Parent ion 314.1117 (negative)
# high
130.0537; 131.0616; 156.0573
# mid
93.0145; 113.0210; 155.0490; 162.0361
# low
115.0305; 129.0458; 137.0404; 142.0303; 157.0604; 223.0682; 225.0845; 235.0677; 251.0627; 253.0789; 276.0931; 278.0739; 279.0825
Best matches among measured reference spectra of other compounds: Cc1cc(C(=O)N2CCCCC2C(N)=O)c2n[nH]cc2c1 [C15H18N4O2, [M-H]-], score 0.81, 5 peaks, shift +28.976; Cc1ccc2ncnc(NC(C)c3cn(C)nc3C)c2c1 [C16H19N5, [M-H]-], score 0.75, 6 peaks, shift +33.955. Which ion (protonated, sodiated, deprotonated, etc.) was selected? [M-H]-. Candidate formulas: C17H15F2N3O (+2.1 ppm), C17H18FN3S (-5.0 ppm), C10H20F2N3O4P (+9.6 ppm); 42 CHNOPSFCl formulas within 10 ppm. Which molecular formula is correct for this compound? C17H15F2N3O. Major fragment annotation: 278.0739 C16H9FN3O-; 162.0361 C9H5FNO-; 156.0573 C9H6N3-; 131.0616 C8H7N2-; 130.0537 C8H6N2-; 113.0210 C6H3F2-; 93.0145 C6H2F-. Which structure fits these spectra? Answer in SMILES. Cc1c(C(=O)NC(C)c2ccc(F)cc2F)ccc2cncn12. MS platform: Bruker timsTOF Pro 2. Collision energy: 40 eV. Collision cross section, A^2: 174.5.
